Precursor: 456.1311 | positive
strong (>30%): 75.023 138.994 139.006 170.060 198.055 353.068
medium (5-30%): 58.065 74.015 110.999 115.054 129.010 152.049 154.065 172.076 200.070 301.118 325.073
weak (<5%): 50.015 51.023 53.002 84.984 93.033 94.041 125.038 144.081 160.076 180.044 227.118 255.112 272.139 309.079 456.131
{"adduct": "[M+H]+", "candidate_formulas": "C14H27Cl2F3N5O2P (+1.5 ppm), C23H22ClN3O5 (-2.1 ppm), C19H26ClN5O2S2 (+4.8 ppm); 142 CHNOPSFCl formulas within 5 ppm", "formula": "C23H22ClN3O5", "groups": "carboxylic acid; amide; benzene ring; pyridine; aryl chloride", "smiles": "CCC(NC(=O)C(Cc1cc(=O)[nH]c2ccccc12)NC(=O)c1ccc(Cl)cc1)C(=O)O", "instrument": "Orbitrap ID-X, MSn scans merged into one pseudo-MS2", "collision_energy": "NCE 20/30/40/60 merged"}
